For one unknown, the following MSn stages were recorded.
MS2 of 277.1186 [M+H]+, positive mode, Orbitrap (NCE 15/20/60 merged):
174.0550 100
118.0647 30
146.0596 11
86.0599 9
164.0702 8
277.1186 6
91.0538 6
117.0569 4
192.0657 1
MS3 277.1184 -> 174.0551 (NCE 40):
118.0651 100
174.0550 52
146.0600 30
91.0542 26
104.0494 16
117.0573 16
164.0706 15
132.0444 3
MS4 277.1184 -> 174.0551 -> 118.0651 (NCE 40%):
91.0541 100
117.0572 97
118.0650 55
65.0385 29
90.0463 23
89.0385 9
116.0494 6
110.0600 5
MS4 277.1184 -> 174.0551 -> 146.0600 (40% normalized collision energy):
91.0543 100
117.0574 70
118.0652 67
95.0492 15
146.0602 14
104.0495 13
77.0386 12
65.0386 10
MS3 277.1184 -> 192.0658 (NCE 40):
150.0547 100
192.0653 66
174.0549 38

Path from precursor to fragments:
C14H17N2O4+ -(C4H9NO2)-> C10H8NO2+ -(C2O2)-> C8H8N+
C14H17N2O4+ -(C4H9NO2)-> C10H8NO2+ -(CO)-> C9H8NO+
Formula: C14H16N2O4
Smiles: O=C(O)CCCNC(=O)c1ccc2c(c1)CCC(=O)N2
